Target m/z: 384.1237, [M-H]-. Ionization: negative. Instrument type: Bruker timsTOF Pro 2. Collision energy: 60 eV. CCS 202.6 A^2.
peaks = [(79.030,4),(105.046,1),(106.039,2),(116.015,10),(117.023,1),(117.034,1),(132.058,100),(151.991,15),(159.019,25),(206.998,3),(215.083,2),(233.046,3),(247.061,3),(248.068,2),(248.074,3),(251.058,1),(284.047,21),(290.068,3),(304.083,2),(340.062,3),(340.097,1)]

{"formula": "C19H20ClN5O2", "smiles": "CC(C)CNC(=O)c1ccc(NC(=O)c2cnc3c(cnn3C)c2)cc1Cl"}
